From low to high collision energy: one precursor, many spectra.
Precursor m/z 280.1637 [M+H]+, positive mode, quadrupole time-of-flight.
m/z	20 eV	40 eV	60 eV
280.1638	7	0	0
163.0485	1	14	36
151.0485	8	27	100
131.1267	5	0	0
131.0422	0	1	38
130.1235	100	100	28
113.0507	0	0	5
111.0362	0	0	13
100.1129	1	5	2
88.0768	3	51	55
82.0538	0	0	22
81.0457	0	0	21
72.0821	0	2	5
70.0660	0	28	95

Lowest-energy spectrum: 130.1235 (C7H16NO+) on top. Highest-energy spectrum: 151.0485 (C5H6F3N2+) on top.
1. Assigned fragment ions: 163.0485 C6H6F3N2+; 151.0485 C5H6F3N2+; 130.1235 C7H16NO+; 88.0768 C4H10NO+; 82.0538 C4H6N2+; 70.0660 C4H8N+
2. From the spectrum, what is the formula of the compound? C12H20F3N3O
3. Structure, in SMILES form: CC(O)CN(Cc1nccn1CC(F)(F)F)C(C)C
4. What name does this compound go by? 1-[(propan-2-yl)({[1-(2,2,2-trifluoroethyl)-1H-imidazol-2-yl]methyl})amino]propan-2-ol
